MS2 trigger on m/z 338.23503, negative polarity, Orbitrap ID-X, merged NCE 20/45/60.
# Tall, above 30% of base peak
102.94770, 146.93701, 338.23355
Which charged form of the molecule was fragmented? [M-H]-. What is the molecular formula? C20H29N5.
